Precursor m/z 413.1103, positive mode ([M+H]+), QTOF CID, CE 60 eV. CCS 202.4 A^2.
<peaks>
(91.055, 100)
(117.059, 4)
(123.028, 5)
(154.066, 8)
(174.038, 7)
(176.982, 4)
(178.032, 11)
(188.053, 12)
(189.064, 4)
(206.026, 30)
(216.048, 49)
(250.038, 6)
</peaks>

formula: C20H20N4O2S2
fragments: 216.048 C12H10NOS+, 206.026 C10H8NO2S+, 188.053 C11H10NS+, 178.032 C9H8NOS+, 174.038 C10H8NS+, 91.055 C7H7+
diagnostic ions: 91.055 = benzyl/tropylium
smiles: Cc1nnsc1C(=O)Nc1sc2c(c1C(=O)NCc1ccccc1)CCCC2
